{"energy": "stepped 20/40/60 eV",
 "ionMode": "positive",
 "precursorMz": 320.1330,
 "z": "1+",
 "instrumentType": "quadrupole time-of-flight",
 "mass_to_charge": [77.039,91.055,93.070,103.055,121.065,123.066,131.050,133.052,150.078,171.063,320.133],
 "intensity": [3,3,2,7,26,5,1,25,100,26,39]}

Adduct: [M+H]+
Neutral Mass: 319.1245
Precursor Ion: C15H16F2N5O+
Fragments: 171.063 C9H9F2O+, 121.065 C8H9O+, 77.039 C6H5+
Diagnostic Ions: 77.039 = phenyl
Formula: C15H15F2N5O
Rdbe: 10
Groups: aniline nitrogen, benzene ring, pyrazole, pyrimidine
Smiles: c1cc(C(C)Nc2ncnc3nn(C)cc23)ccc1OC(F)F
